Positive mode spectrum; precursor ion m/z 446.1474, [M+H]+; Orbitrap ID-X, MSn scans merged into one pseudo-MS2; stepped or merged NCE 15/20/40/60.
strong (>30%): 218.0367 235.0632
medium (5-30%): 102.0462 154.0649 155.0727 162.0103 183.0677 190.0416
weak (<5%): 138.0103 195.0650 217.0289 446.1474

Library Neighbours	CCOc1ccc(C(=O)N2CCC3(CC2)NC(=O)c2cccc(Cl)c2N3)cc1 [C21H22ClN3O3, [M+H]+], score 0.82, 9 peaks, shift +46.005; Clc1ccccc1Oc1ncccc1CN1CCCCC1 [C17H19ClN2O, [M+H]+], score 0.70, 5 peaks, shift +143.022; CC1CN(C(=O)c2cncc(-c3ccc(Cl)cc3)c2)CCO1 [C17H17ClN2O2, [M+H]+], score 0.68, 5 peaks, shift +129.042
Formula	C22H24ClN3O5
Class	Organoheterocyclic compounds / Piperidines
Smiles	COc1cc(C(=O)N2CCC3(CC2)NC(=O)c2ccc(Cl)cc2N3)cc(OC)c1OC
Name	7'-CHLORO-1-(3,4,5-TRIMETHOXYBENZOYL)-3',4'-DIHYDRO-1'H-SPIRO[PIPERIDINE-4,2'-QUINAZOLIN]-4'-ONE
